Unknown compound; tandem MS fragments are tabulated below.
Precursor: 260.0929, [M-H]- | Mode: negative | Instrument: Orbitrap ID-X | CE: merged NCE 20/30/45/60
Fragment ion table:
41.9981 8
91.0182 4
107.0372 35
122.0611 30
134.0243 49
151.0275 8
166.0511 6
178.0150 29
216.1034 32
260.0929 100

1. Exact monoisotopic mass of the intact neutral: 261.1001
2. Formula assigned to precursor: C14H14NO4-
3. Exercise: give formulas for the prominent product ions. 216.1034 C13H14NO2-; 178.0150 C8H4NO4-; 166.0511 C8H8NO3-; 151.0275 C7H5NO3-; 134.0243 C7H4NO2-; 122.0611 C7H8NO-; 107.0372 C6H5NO-; 41.9981 CNO-
4. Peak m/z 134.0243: C7H4NO2-
5. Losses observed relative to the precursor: CO2 (carbon dioxide) to 216.1034
6. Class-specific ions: 41.9981 = cyanate
7. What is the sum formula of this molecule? C14H15NO4
8. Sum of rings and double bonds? 8
9. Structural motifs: carboxylic acid; amide; methoxy; benzene ring
10. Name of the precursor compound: 4-(cyclopent-3-ene-1-amido)-2-methoxybenzoic acid
11. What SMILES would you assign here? COc1cc(NC(=O)C2CC=CC2)ccc1C(=O)O
